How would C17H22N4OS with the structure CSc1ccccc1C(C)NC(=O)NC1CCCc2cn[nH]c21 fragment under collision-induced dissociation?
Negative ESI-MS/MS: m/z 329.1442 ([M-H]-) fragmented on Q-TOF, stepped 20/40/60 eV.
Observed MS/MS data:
Product m/z & Abundance & Annotation \\
117.045 & 37 & C7H5N2- \\
119.061 & 577 & C7H7N2- \\
134.072 & 22 & C7H8N3- \\
136.088 & 1000 & C7H10N3- \\
152.053 & 50 & C8H10NS- \\
209.076 & 101 & C10H13N2OS- \\
329.145 & 194 & C17H21N4OS- \\
